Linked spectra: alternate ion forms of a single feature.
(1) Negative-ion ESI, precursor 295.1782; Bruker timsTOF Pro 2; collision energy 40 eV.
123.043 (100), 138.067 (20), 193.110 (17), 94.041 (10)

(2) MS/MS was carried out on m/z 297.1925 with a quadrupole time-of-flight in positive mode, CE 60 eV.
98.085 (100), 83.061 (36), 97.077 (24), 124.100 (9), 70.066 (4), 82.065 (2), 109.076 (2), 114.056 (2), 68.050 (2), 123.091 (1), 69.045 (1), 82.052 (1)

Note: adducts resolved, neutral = 296.1855 from 295.1782 as [M-H]-; 296.1852 from 297.1925 as [M+H]+.
formula	C14H24N4O3
fragments	from the [M+H]+ precursor, 124.100 C7H12N2+; 98.085 C5H10N2+; 97.077 C5H9N2+; 83.061 C4H7N2+; 70.066 C4H8N+
smiles	Cc1noc(C2CN(C(CC(C)C)C(=O)O)CCN2C)n1
